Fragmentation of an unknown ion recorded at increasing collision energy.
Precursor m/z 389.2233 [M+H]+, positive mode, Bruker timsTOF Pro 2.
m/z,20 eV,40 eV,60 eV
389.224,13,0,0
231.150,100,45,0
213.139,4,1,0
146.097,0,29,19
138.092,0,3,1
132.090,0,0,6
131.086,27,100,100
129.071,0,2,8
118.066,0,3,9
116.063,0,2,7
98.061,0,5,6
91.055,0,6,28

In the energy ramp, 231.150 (C14H19N2O+) starts as the base peak and 131.086 (C10H11+) ends as it.
Major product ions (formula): 231.150 C14H19N2O+, 146.097 C10H12N+, 131.086 C10H11+, 91.055 C7H7+. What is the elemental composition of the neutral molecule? C25H28N2O2. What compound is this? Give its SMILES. CC1(C(=O)N2CC(CCN3CCCC3=O)c3ccccc32)CCc2ccccc21. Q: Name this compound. 1-{2-[1-(1-methyl-2,3-dihydro-1H-indene-1-carbonyl)-2,3-dihydro-1H-indol-3-yl]ethyl}pyrrolidin-2-one.
